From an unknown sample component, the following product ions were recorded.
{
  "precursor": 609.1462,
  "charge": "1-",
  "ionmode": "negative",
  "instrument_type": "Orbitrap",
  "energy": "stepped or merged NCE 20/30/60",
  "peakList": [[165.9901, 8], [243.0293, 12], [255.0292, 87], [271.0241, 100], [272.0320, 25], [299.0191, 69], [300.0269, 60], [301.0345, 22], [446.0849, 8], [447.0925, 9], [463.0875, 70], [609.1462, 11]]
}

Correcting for [M-H]-, the parent compound comes out at 609.1462 + 1.0073 = 610.1535 Da.
Entry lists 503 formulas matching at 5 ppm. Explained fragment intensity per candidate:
C29H33ClFO9P 0.0 ppm, 100%
C27H30O16 +0.2 ppm, 100%
C30H33Cl2FO8 -0.3 ppm, 100%
Coverage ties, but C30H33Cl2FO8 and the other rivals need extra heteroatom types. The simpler C27H30O16 is right (+0.2 ppm; RDBE 13).
Breaking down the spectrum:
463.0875 C21H19O12-, loss of an anhydro-deoxyhexose (C6H10O4)
300.0269 C15H8O7-, loss of C12H21O9
299.0191 C15H7O7-, loss of C12H22O9
271.0241 C14H7O6-, loss of C13H22O10
255.0292 C14H7O5-, loss of C13H22O11
Proposed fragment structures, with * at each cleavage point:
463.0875 *Oc1cc(O)c2c(=O)c(OC3OC(CO)C(O)C(O)C3O)c(-c3ccc(O)cc3)oc2c1O
300.0269 *Oc1cc(O)c2c(=O)c(O*)c(-c3ccc(O)cc3)oc2c1O
299.0191 *Oc1cc(O)c2c(=O)c(O*)c(-c3ccc(O)cc3)oc2c1O
The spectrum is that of Sinocrassoside C1, C27H30O16, SMILES OC1C(Oc2cc(O)c3c(=O)c(OC4OC(CO)C(O)C(O)C4O)c(-c4ccc(O)cc4)oc3c2O)OC(C)C(O)C1O.
Structural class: Phenylpropanoids and polyketides > Flavonoids
Known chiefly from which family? Crassulaceae
